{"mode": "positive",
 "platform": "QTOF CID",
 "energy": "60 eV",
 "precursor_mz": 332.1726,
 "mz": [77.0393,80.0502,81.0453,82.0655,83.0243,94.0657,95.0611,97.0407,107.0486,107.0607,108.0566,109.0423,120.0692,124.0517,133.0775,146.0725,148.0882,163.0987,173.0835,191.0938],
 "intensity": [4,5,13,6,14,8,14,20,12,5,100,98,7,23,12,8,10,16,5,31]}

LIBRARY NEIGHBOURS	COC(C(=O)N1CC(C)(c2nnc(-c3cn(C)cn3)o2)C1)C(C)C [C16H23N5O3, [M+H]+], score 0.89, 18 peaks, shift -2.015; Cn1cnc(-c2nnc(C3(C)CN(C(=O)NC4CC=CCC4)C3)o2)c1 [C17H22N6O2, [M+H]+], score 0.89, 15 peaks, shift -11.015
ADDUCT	[M+H]+
NEUTRAL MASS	331.1644
FORMULA	C16H21N5O3
FRAGMENTS	191.0938 C9H11N4O+, 163.0987 C8H11N4+, 109.0423 C5H5N2O+, 108.0566 C5H6N3+, 97.0407 C4H5N2O+
GROUPS	amide; imidazole
NAME	2-[1-(3-ethyloxetane-3-carbonyl)-3-methylazetidin-3-yl]-5-(1-methyl-1H-imidazol-4-yl)-1,3,4-oxadiazole
SMILES	CCC1(C(=O)N2CC(C)(c3nnc(-c4cn(C)cn4)o3)C2)COC1
